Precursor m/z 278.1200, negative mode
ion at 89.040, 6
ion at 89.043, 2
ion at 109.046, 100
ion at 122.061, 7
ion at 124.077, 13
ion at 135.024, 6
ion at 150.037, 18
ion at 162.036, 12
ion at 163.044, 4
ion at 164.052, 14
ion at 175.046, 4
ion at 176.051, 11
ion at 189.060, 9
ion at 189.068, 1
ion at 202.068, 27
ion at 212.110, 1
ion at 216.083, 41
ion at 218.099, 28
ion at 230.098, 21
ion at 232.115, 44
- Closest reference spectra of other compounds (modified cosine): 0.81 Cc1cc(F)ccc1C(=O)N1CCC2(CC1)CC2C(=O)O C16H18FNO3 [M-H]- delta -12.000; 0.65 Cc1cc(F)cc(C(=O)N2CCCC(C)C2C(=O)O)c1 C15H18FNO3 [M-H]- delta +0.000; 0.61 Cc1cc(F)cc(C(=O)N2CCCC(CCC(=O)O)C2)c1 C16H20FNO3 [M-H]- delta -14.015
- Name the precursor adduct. [M-H]-
- Candidate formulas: C15H18FNO3 (+0.7 ppm), C9H19FN5O2P (+4.4 ppm), C10H21N3O4S (+7.2 ppm); 18 CHNOPSFCl formulas within 10 ppm
- Neutral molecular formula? C15H18FNO3
- Which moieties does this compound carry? carboxylic acid; amide; benzene ring; piperidine; aryl fluoride
- Best-matching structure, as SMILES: Cc1cc(F)ccc1C(=O)N1CCCC(C)C1C(=O)O
- Instrument: Bruker timsTOF Pro 2
- CE: 40 eV
- CCS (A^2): 163.6
